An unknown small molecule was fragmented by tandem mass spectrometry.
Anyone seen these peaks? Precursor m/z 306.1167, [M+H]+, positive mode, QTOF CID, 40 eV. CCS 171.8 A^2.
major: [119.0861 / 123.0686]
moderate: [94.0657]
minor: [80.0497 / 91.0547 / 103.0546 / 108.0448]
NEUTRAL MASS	305.1086
PRECURSOR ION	C16H20NO3S+
FRAGMENTS	123.0686 C7H9NO+, 119.0861 C9H11+, 94.0657 C6H8N+, 91.0547 C7H7+
DIAGNOSTIC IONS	91.0547 = benzyl/tropylium
FORMULA	C16H19NO3S
RDBE	8
GROUPS	benzene ring; pyridine
SMILES	Cc1ccc(C)c(CS(=O)(=O)Cc2ccn(C)c(=O)c2)c1
NAME	4-{[(2,5-dimethylphenyl)methanesulfonyl]methyl}-1-methyl-1,2-dihydropyridin-2-one
